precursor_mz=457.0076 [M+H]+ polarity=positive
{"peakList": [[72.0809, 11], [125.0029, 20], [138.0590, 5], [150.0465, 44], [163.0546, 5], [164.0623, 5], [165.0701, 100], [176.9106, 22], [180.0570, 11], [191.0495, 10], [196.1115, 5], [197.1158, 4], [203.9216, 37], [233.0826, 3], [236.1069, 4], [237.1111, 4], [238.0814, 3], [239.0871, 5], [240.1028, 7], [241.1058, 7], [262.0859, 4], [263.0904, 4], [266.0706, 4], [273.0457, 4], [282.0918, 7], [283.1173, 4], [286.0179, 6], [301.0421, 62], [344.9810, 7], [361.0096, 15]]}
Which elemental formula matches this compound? C17H15BrClFN4O3. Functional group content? amide; alcohol; aniline nitrogen; benzene ring; imidazole; aryl fluoride; aryl chloride. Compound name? Selumetinib. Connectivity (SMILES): Cn1cnc2c(F)c(Nc3ccc(Br)cc3Cl)c(C(=O)NOCCO)cc21. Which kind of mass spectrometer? Orbitrap ID-X. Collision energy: NCE 60.
